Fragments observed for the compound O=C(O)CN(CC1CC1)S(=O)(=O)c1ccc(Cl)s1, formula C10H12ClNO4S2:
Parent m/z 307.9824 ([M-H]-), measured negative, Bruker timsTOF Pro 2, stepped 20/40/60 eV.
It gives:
| m/z | rel. int. |
|---|---|
| 80.981 | 31 |
| 116.958 | 100 |
| 180.919 | 71 |
| 214.000 | 4 |
| 249.977 | 10 |
| 307.983 | 9 |
